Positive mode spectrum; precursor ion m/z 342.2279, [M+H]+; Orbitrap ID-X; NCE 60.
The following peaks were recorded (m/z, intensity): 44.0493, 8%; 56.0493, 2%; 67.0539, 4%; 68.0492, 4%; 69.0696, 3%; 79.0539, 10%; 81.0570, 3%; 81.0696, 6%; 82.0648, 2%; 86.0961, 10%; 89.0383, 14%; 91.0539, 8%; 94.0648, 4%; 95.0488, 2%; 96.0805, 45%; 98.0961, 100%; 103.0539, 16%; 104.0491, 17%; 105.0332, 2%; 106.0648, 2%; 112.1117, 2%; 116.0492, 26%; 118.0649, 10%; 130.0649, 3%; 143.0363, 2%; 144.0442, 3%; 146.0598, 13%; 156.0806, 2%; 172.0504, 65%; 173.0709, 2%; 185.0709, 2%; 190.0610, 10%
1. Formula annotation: C19H27N5O
2. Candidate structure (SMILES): CC(C)N(C)CC1CCN(C(=O)c2n[nH]nc2-c2ccccc2)CC1
